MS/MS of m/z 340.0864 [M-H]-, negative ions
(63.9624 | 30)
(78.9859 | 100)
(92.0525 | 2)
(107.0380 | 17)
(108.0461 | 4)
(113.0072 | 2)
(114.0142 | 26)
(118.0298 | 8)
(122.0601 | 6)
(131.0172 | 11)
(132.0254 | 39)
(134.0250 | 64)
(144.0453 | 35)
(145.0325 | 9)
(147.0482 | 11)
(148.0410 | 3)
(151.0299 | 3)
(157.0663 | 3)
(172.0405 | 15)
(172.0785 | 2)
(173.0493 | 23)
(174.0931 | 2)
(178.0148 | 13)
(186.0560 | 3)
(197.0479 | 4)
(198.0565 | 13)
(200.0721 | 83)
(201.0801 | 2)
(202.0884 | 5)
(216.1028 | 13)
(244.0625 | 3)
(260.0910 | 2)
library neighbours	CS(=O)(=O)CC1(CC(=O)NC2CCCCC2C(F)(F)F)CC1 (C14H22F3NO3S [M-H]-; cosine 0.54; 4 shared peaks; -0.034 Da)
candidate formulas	C13H13F2N5O4 (+0.3 ppm), C15H19NO6S (+1.1 ppm), C12H20FNO7S (-2.3 ppm), C11H19NO11 (-6.3 ppm); 77 CHNOPSFCl formulas within 10 ppm
formula	C15H19NO6S
fragments	200.0721 C12H10NO2-; 134.0250 C7H4NO2-; 78.9859 CH3O2S-
smiles	COc1cc(NC(=O)C2(S(C)(=O)=O)CCCC2)ccc1C(=O)O
name	4-(1-methanesulfonylcyclopentaneamido)-2-methoxybenzoic acid
instrument	Bruker timsTOF Pro 2
collision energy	60 eV
ccs	179.3
